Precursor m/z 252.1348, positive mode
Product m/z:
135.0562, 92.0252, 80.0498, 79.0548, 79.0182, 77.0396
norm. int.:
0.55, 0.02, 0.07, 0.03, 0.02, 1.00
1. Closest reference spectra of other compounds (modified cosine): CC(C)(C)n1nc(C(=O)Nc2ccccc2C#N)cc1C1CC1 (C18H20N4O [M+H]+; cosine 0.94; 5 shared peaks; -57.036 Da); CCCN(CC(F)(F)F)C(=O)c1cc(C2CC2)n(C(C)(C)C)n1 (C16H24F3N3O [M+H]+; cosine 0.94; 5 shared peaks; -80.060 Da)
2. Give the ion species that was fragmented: [M+H]+
3. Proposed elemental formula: C12H17N3O3
4. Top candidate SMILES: CCN(CCC(=O)O)C(=O)c1cc(C2CC2)[nH]n1
5. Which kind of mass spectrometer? Bruker timsTOF Pro 2
6. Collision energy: 60 eV
7. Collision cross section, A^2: 157.2
